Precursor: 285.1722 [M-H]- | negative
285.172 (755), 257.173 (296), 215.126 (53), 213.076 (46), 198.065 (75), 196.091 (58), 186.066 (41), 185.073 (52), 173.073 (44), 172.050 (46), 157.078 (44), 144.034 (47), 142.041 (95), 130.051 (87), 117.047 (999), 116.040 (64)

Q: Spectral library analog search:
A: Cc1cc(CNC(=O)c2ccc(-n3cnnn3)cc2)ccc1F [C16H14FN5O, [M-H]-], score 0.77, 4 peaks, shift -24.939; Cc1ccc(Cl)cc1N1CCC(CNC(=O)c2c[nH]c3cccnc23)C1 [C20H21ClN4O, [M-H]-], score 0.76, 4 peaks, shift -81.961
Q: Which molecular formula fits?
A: C16H22N4O
Q: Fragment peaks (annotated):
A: 198.065 C11H8N3O-, 142.041 C8H4N3-, 117.047 C7H5N2-
Q: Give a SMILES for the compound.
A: C1CCN(C(=O)c2nc3ccccc3[nH]2)CCN1CCC
Q: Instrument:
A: Bruker timsTOF Pro 2
Q: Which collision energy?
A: 40 eV
Q: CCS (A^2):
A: 174.0
